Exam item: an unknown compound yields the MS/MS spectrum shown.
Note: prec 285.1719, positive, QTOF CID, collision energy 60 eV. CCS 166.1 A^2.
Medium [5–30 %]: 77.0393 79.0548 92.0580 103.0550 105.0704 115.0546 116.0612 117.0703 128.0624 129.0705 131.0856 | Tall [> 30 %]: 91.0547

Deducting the [M+H]+ adduct from the precursor gives 285.1719 - 1.0073 = 284.1646 Da.
Elemental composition C16H20N4O (+3.2 ppm, RDBE 9), picked from 16 formulas within 10 ppm.
Identify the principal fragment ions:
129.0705 C10H9+, loss of C6H12N4O
117.0703 C9H9+, loss of C7H12N4O
115.0546 C9H7+, loss of C7H14N4O
105.0704 C8H9+, loss of C8H12N4O
91.0547 C7H7+, loss of C9H14N4O
79.0548 C6H7+, loss of C10H14N4O
77.0393 C6H5+, loss of C10H16N4O; phenyl
Assigned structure Cn1nncc1C(=O)N1CCCC(C)(c2ccccc2)C1; molecular formula C16H20N4O.
